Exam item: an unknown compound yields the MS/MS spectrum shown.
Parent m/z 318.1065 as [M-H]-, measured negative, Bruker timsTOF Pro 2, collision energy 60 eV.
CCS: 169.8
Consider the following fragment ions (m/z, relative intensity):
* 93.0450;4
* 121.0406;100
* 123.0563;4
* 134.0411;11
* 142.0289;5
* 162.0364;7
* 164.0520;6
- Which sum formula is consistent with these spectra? C16H15F2N3O2
- Can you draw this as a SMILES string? O=C(CCc1cccc(F)c1F)N1CCc2nc[nH]c(=O)c2C1
